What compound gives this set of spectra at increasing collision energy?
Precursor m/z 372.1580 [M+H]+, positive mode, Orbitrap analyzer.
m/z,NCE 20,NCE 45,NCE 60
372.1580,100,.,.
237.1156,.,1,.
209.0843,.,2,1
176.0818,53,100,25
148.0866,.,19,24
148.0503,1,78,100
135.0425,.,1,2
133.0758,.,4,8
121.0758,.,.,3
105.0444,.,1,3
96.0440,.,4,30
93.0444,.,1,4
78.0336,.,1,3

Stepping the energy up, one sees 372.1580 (C19H23ClN5O+) lose its lead to 148.0503 (C7H6N3O+).
Top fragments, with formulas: 176.0818 C9H10N3O+; 148.0866 C8H10N3+; 148.0503 C7H6N3O+. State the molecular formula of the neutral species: C19H22ClN5O. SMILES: O=c1n(CCCN2CCN(c3cccc(Cl)c3)CC2)nc2ccccn12. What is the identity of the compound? trazodone.
